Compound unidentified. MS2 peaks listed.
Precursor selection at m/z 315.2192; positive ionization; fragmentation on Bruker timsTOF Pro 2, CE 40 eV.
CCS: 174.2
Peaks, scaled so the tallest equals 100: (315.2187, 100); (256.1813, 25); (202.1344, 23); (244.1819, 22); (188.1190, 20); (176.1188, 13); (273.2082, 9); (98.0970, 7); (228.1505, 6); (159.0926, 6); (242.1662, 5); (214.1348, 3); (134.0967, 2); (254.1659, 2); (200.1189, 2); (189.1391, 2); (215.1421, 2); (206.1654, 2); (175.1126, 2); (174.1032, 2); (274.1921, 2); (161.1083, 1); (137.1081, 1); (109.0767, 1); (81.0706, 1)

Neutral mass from [M+H]+: 315.2192 - 1.0073 = 314.2119 Da.
Only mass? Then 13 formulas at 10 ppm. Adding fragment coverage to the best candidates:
C18H26N4O +4.0 ppm, 94%
C8H24F2N10O +5.3 ppm, 62%
C13H26F4N4 +8.2 ppm, 29%
C11H23FN10 +8.9 ppm, 69%
Formula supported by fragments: C18H26N4O, +4.0 ppm, RDBE 8.
Consistent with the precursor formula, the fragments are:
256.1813 C16H22N3+, loss of C2H5NO
244.1819 C15H22N3+, loss of C3H5NO
202.1344 C12H16N3+, loss of C6H11NO
188.1190 C11H14N3+, loss of C7H13NO
176.1188 C10H14N3+, loss of C8H13NO
Confirmed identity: N-[(1-{2-cyclopropyl-5H,6H,7H-cyclopenta[d]pyrimidin-4-yl}piperidin-3-yl)methyl]acetamide, C18H26N4O, CC(=O)NCC1CCCN(c2nc(C3CC3)nc3c2CCC3)C1
